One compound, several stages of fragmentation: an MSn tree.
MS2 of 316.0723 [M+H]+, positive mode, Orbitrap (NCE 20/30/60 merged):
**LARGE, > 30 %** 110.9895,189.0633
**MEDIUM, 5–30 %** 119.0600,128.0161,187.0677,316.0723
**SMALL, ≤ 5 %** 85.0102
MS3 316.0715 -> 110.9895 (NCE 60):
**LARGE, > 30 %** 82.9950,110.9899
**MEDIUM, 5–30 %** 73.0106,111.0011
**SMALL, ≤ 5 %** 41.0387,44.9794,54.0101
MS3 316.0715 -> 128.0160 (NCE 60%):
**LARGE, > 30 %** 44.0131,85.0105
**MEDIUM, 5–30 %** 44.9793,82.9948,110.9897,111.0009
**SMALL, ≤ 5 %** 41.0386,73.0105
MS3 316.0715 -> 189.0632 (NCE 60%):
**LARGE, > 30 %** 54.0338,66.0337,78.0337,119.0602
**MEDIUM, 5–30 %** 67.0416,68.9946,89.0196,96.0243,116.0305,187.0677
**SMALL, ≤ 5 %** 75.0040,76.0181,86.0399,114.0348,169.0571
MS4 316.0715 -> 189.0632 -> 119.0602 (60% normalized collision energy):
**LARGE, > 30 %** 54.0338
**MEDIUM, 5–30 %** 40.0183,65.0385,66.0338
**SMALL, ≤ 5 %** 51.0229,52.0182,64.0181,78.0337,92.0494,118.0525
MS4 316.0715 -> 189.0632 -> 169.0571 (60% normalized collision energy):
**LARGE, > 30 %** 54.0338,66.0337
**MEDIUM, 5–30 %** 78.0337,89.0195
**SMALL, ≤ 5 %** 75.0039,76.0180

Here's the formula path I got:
C13H13F3N3OS+ -(C8H10F3N3)-> C5H3OS+
C13H13F3N3OS+ -(C8H7F3N2)-> C5H6NOS+
C13H13F3N3OS+ -(C5H5NOS)-> C8H8F3N2+ -(CHF3)-> C7H7N2+
C13H13F3N3OS+ -(C5H5NOS)-> C8H8F3N2+ -(FH)-> C8H7F2N2+
Formula	C13H12F3N3OS
Smiles	c1(CCNC(=O)c2ccsc2)nc(C)cc(C(F)(F)F)n1
